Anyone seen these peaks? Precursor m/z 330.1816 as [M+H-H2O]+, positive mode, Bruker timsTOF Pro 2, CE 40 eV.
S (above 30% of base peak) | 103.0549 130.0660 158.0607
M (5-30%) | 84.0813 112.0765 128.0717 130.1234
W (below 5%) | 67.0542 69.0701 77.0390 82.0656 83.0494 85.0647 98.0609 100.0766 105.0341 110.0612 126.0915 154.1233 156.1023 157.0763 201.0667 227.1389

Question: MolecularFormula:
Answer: C18H25N3O4
Question: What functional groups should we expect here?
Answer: amide, lactam, methoxy, aniline nitrogen, benzene ring, piperidine, morpholine
Question: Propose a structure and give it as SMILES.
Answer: COc1ccccc1N1CCC(NC(=O)CN2CCOCC2=O)CC1
